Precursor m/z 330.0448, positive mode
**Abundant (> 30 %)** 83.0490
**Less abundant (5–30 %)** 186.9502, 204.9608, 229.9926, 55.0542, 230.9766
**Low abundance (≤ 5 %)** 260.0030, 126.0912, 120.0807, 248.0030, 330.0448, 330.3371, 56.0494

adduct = [M+H]+
formula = C12H16BrN3O3
groups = amide; morpholine; pyrazole; aryl bromide
smiles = Cn1cc(Br)c(C(=O)N2CCOC3(CCOC3)C2)n1
instrument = Orbitrap ID-X
collision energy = NCE 30
